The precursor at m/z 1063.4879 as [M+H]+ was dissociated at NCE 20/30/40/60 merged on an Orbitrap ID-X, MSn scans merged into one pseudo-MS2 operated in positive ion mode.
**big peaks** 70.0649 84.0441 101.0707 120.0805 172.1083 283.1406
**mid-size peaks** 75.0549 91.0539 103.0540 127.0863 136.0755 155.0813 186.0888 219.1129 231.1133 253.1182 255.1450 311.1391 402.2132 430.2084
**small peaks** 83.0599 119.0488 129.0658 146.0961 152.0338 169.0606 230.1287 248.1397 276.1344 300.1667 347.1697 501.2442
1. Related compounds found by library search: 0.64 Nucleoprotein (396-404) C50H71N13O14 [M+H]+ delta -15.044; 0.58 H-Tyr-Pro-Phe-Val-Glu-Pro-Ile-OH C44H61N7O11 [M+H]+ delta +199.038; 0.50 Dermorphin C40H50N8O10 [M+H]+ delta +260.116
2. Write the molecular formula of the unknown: C54H66N10O13
3. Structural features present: carboxylic acid; amide; phenol; alcohol; primary amine; benzene ring; pyrrolidine
4. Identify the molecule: chemerin C-terminal peptide
5. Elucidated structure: CC(NC(=O)C(Cc1ccccc1)NC(=O)C(CCC(N)=O)NC(=O)CNC(=O)C1CCCN1C(=O)C(Cc1ccccc1)NC(=O)C(N)Cc1ccc(O)cc1)C(=O)NC(Cc1ccccc1)C(=O)NC(CO)C(=O)O
